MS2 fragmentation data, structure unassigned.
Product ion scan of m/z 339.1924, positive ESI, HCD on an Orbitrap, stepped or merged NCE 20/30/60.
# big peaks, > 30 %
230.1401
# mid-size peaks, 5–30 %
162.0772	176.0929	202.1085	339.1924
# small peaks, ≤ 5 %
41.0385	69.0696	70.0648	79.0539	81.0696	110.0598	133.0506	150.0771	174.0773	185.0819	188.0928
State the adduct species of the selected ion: [M+H]+. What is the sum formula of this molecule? C18H22N6O. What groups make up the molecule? aniline nitrogen; pyridine; piperidine; pyrazole; pyrimidine. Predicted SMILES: Cc1cccnc1OCC1CCN(c2ncnc3c2cnn3C)CC1. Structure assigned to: 3-methyl-2-[(1-{1-methyl-1H-pyrazolo[3,4-d]pyrimidin-4-yl}piperidin-4-yl)methoxy]pyridine.
